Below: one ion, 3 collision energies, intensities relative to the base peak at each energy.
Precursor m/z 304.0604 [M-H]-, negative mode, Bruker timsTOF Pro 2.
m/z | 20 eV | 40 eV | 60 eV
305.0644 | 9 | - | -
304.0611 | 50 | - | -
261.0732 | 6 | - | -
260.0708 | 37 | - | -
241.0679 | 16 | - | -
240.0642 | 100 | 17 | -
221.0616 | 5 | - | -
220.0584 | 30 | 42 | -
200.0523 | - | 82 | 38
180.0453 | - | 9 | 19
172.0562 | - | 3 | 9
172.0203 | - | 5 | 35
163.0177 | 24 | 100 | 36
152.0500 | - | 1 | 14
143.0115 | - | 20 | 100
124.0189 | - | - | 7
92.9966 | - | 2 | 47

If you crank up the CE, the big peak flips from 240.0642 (C12H9F3NO-) to 143.0115 (C7H2F3-).
{"fragments": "260.0708 C12H10F4NO-; 240.0642 C12H9F3NO-; 220.0584 C12H8F2NO-; 180.0453 C12H6NO-; 172.0203 C10H3FNO-; 163.0177 C7H3F4-; 143.0115 C7H2F3-", "formula": "C13H11F4NO3", "smiles": "C1CCN(C(=O)c2cc(F)cc(C(F)(F)F)c2)C1C(=O)O"}
